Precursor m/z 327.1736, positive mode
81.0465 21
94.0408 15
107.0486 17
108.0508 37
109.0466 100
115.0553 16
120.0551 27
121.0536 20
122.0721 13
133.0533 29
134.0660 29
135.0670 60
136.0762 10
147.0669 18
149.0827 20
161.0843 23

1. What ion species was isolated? [M+H]+
2. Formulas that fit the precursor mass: C14H20F2N6O (-1.0 ppm), C11H27ClN6OS (+2.3 ppm), C17H19FN6 (+2.5 ppm), C13H25ClF2N4O (-6.7 ppm), C12H26N2O8 (-7.9 ppm); 38 CHNOPSFCl formulas within 10 ppm
3. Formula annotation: C17H19FN6
4. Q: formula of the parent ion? C17H20FN6+
5. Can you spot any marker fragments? 109.0466 = fluorobenzyl
6. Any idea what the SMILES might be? Cn1nnc2c(N3CCCCC3Cc3ccccc3F)ncnc21
7. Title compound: 2-[(2-fluorophenyl)methyl]-1-{3-methyl-3H-[1,2,3]triazolo[4,5-d]pyrimidin-7-yl}piperidine
8. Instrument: Bruker timsTOF Pro 2
9. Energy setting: 60 eV
10. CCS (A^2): 170.2
